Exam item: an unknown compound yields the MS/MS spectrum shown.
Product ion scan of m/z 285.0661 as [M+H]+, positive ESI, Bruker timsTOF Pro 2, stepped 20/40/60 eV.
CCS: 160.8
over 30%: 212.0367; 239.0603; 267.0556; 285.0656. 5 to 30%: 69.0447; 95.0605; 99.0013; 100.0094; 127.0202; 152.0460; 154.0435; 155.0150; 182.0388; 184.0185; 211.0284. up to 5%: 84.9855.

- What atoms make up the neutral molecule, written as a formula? C10H12N4O4S
- Substructure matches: carboxylic acid; thioether; imidazole; pyrimidine
- Output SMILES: CC(Sc1nc2c([nH]1)c(=O)n(C)c(=O)n2C)C(=O)O
